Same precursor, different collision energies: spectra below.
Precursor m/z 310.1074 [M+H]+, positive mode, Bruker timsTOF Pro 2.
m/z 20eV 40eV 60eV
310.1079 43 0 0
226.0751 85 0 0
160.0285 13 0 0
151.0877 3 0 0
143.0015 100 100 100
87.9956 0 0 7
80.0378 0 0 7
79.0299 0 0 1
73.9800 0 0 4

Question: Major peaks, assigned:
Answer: 226.0751 C10H13ClN3O+, 160.0285 C5H7ClN3O+, 143.0015 C5H4ClN2O+
Question: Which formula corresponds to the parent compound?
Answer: C13H16ClN5O2
Question: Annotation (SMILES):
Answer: Cn1cc(Cl)c(C(=O)NC2CCCC2Oc2cn[nH]c2)n1
